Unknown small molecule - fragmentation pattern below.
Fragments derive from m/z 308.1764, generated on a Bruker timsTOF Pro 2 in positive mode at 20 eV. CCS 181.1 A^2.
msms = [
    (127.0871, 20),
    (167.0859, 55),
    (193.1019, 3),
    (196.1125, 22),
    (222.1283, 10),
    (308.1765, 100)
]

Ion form [M+H]+; neutral M computed as 308.1764 - 1.0073 = 307.1691.
Filtering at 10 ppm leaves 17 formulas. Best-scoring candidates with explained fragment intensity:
C19H21N3O +2.2 ppm, 100%
C9H19F2N9O +3.5 ppm, 98%
C12H18FN9 +7.2 ppm, 81%
C12H26N3O4P +9.9 ppm, 89%
Record: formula C19H21N3O; mass accuracy +2.2 ppm; RDBE 11; chosen by fragment support.
Interpretation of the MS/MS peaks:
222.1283 C16H16N+, loss of C3H6N2O
196.1125 C14H14N+, loss of C5H8N2O
167.0859 C13H11+, loss of C6H11N3O
127.0871 C6H11N2O+, loss of C13H11N
Fragment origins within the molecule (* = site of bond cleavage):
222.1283 *C1CN(Cc2cccc(-c3ccccc3)c2)C1
167.0859 *Cc1cccc(-c2ccccc2)c1
127.0871 *CC(C*)N1CCNC1=O
The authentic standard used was 1-[1-({[1,1'-biphenyl]-3-yl}methyl)azetidin-3-yl]imidazolidin-2-one, C19H21N3O, SMILES O=C1NCCN1C1CN(Cc2cccc(-c3ccccc3)c2)C1.
